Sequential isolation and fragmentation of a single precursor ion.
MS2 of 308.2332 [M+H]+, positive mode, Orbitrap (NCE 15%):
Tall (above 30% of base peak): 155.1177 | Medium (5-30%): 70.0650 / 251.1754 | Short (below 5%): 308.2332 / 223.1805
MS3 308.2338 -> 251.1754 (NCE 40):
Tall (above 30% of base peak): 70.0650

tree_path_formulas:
C17H30N3O2+ -(C3H7N)-> C14H23N2O2+
What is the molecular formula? C17H29N3O2
Report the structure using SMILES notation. CC(NC(=O)N1CCCC1C(=O)NC1CC1)C1CCCCC1
